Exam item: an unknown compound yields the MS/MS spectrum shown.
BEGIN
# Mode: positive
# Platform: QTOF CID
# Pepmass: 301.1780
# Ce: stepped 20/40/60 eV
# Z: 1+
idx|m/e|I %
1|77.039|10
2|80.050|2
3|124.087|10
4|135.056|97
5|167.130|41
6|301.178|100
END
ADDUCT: [M+H]+
FORMULA: C15H20N6O
SMILES: CC(C)c1nnc2n1CCN(C(=O)c1n[nH]c3c1CCC3)C2
NAME: 7-{1H,4H,5H,6H-cyclopenta[c]pyrazole-3-carbonyl}-3-(propan-2-yl)-5H,6H,7H,8H-[1,2,4]triazolo[4,3-a]pyrazine
